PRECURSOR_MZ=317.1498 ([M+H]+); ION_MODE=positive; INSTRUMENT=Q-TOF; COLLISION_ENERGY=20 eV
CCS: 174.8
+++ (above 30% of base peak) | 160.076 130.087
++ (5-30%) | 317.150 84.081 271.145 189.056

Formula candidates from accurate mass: C17H20N2O4 (+0.7 ppm), C17H26ClFS (-0.8 ppm), C11H21N6O3P (+3.9 ppm), C15H25O5P (-4.5 ppm), C10H25N2O7P (+8.2 ppm); 48 CHNOPSFCl formulas within 10 ppm
Molecular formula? C17H20N2O4
Main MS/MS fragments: 271.145 C16H19N2O2+, 160.076 C10H10NO+, 130.087 C6H12NO2+, 84.081 C5H10N+
Detected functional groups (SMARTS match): carboxylic acid, amide, methoxy, benzene ring, indole, piperidine
Propose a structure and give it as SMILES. COc1ccc2[nH]cc(CC(=O)N3CCCCC3C(=O)O)c2c1
Identified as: (2R)-1-[2-(5-methoxy-1H-indol-3-yl)acetyl]piperidine-2-carboxylic acid
